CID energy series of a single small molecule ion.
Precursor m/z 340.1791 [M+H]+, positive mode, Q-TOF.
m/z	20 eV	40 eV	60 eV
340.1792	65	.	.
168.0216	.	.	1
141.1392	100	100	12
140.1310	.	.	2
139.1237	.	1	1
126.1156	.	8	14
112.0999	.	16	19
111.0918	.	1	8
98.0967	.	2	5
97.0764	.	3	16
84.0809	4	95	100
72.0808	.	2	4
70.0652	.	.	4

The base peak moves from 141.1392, C8H17N2+, at the lowest energy to 84.0809, C5H10N+, at the highest.
Q: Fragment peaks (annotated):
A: 141.1392 C8H17N2+; 126.1156 C7H14N2+; 112.0999 C6H12N2+; 97.0764 C5H9N2+; 84.0809 C5H10N+
Q: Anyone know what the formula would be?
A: C17H26ClN3O2
Q: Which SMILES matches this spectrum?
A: CCN1CCN(C(C)C(=O)Nc2cc(C)c(Cl)cc2OC)CC1
